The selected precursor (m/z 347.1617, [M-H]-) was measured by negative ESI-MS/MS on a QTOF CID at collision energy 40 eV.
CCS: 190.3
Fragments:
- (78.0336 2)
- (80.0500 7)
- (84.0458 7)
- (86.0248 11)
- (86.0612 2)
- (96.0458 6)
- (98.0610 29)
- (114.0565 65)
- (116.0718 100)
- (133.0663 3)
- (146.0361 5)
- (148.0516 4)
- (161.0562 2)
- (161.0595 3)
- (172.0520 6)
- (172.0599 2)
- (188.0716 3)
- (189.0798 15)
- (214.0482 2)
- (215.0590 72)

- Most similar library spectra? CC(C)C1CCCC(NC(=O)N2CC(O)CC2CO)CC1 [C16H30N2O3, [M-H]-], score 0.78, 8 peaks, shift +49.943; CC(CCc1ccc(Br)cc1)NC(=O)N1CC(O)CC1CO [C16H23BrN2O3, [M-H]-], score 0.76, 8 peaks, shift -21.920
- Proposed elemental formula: C18H24N2O5
- MS2 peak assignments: 189.0798 C11H11NO2-, 116.0718 C5H10NO2-, 114.0565 C5H8NO2-, 98.0610 C5H8NO-, 86.0248 C3H4NO2-
- Unsaturation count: 8
- Structure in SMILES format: COc1ccc2oc(C(C)NC(=O)N3CC(O)CC3CO)c(C)c2c1
- Known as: (2S,4S)-4-hydroxy-2-(hydroxymethyl)-N-[1-(5-methoxy-3-methyl-1-benzofuran-2-yl)ethyl]pyrrolidine-1-carboxamide
